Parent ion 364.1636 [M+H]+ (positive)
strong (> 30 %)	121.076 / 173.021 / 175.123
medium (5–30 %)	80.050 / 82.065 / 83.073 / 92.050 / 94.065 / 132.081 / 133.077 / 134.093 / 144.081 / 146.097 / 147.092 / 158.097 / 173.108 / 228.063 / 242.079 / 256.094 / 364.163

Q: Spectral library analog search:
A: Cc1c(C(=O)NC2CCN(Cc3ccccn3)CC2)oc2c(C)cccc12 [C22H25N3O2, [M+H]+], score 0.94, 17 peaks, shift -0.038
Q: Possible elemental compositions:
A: C19H20F3N3O (+1.3 ppm), C15H22N7O2P (-2.6 ppm), C16H22ClN7O (-3.1 ppm), C13H25N5O5S (-3.6 ppm), C11H19F2N9O3 (-4.3 ppm); 69 CHNOPSFCl formulas within 10 ppm
Q: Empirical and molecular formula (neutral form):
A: C19H20F3N3O
Q: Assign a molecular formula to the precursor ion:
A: C19H21F3N3O+
Q: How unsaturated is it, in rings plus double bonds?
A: 10
Q: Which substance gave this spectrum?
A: N-{1-[(pyridin-2-yl)methyl]piperidin-4-yl}-3-(trifluoromethyl)benzamide
Q: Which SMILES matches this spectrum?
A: O=C(NC1CCN(Cc2ccccn2)CC1)c1cccc(C(F)(F)F)c1
Q: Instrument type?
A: Bruker timsTOF Pro 2
Q: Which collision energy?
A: 40 eV
Q: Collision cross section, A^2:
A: 188.7
